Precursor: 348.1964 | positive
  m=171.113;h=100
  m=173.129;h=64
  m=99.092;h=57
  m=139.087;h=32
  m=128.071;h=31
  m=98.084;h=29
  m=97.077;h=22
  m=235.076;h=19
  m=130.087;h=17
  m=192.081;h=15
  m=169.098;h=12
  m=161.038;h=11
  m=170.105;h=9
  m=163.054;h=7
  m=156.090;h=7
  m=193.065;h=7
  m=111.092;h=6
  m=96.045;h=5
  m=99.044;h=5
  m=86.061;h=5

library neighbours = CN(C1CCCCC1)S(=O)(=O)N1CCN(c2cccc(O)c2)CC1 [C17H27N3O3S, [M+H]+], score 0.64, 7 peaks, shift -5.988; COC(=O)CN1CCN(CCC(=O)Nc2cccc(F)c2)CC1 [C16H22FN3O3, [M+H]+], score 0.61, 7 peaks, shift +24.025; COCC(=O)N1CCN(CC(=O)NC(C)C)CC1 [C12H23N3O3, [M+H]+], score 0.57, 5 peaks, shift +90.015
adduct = [M+H]+
formula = C15H29N3O4S
fragments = 235.076 C8H15N2O4S+; 173.129 C8H17N2O2+; 171.113 C8H15N2O2+; 139.087 C7H11N2O+; 128.071 C6H10NO2+; 99.092 C5H11N2+; 98.084 C5H10N2+; 97.077 C5H9N2+
smiles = COC(=O)CCN1CCN(S(=O)(=O)N(C)C2CCCCC2)CC1
instrument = Bruker timsTOF Pro 2
collision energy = 40 eV
ccs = 184.7
